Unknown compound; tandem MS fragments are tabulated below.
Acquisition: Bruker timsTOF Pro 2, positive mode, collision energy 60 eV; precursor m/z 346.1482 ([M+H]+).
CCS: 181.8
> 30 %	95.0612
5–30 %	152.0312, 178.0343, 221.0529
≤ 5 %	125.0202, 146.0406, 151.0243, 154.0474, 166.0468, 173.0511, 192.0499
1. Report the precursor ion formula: C17H18F2N5O+
2. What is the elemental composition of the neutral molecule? C17H17F2N5O
3. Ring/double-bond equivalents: 11
4. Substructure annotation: amide, benzene ring, imidazole, pyrazole, aryl fluoride
5. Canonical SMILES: Cc1cc(C(=O)N(C)Cc2nccn2C)nn1-c1ccc(F)cc1F
